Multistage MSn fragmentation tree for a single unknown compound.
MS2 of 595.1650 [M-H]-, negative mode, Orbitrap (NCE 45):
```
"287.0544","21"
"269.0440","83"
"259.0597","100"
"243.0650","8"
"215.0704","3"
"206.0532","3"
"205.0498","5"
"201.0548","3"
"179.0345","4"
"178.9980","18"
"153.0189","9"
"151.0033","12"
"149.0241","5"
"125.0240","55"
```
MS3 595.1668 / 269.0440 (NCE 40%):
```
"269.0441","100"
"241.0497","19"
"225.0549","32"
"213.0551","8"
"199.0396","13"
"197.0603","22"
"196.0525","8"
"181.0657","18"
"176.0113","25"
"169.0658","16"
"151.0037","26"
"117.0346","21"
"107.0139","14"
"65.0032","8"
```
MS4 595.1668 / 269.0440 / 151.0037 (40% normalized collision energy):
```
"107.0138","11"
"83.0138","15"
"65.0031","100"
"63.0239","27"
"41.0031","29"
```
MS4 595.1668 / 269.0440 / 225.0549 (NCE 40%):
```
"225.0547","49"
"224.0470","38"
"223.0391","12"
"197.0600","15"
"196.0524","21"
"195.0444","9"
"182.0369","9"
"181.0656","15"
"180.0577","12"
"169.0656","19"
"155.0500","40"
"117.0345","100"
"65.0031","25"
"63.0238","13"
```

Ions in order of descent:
C27H31O15-, minus C12H22O10 gives C15H9O5-, minus C8H6O gives C7H3O4-
C27H31O15-, minus C12H22O10 gives C15H9O5-, minus CO2 gives C14H9O3-
1. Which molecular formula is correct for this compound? C27H32O15
2. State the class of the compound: Phenylpropanoids and polyketides > Flavonoids > Flavonoid glycosides
3. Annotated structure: c1(O)cc(OC2OC(COC3OC(C)C(O)C(O)C3O)C(O)C(O)C2O)c2c(c1)OC(O)(Cc1ccc(O)cc1)C2=O
